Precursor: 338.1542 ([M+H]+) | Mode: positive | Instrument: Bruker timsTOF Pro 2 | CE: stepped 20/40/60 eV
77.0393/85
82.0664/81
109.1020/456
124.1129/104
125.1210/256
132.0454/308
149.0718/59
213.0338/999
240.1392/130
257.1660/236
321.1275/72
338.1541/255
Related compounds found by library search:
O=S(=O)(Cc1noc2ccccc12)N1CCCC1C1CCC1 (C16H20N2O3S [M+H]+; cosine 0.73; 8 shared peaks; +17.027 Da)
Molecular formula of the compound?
C16H23N3O3S
2D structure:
C(NS(=O)(=O)Cc1noc2ccccc12)C1(N)CCCCCC1
